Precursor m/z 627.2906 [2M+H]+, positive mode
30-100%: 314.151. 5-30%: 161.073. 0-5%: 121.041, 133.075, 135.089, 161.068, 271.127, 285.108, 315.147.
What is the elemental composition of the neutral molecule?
C17H19N3O3
SMILES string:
COc1cc(NC(=O)c2ccc(NC3CC3)nc2)cc(OC)c1
MS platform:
Bruker timsTOF Pro 2
Collision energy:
20/40/60 eV combined
Collision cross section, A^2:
263.9
